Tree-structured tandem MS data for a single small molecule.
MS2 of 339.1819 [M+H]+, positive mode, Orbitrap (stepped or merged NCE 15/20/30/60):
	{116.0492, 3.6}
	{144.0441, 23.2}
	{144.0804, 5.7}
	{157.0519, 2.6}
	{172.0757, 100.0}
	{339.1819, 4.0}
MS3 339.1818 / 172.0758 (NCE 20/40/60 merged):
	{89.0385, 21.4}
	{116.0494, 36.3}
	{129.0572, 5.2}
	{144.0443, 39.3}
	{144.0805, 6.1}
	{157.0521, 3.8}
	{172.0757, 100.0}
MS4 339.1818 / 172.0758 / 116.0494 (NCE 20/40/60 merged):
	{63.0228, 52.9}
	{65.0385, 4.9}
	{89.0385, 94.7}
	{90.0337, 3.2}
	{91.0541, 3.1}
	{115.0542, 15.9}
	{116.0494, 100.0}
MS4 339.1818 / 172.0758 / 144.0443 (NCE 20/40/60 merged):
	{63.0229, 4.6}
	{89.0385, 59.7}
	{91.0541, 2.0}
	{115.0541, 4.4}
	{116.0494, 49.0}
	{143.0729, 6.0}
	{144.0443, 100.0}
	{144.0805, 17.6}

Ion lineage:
C19H23N4O2+, minus C8H13N3O gives C11H10NO+, minus C3H4O gives C8H6N+
C19H23N4O2+, minus C8H13N3O gives C11H10NO+, minus C2H4 gives C9H6NO+
1. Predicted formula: C19H22N4O2
2. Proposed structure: C1CCN(C(=O)c2cn(CC)c3ccccc23)CC1c1nc(C)no1
